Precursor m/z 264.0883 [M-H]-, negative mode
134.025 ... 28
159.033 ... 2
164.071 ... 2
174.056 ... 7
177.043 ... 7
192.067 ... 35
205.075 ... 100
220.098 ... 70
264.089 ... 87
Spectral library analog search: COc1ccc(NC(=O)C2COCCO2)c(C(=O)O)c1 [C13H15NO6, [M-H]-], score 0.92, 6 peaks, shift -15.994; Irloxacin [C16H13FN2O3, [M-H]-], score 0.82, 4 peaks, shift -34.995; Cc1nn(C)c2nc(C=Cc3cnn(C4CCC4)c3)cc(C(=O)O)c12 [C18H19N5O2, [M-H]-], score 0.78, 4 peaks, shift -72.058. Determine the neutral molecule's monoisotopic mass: 265.0950. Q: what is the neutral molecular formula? C13H15NO5. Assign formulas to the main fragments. 220.098 C12H14NO3-, 205.075 C11H11NO3-, 192.067 C10H10NO3-, 174.056 C10H8NO2-, 134.025 C7H4NO2-. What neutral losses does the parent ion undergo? CO2 (carbon dioxide) to 220.098. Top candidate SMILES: COc1ccc(NC(=O)C2CCCO2)c(C(=O)O)c1. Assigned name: 5-methoxy-2-[(2S)-oxolane-2-amido]benzoic acid. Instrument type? Bruker timsTOF Pro 2. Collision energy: 20 eV. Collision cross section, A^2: 161.9.
